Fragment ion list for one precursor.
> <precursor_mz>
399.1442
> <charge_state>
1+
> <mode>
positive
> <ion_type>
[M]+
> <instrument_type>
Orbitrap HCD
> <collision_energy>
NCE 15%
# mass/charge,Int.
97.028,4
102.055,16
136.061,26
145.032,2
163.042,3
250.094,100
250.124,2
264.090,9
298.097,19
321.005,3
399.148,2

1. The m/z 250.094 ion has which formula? C10H12N5O3+
2. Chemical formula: C15H23N6O5S+
3. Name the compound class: 5-deoxy-5-thionucleosides
4. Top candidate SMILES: c1nc(N)c2ncn(C3OC(C[S+](C)CCC(N)C(=O)O)C(O)C3O)c2n1
5. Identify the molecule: S-adenosyl-L-methionine
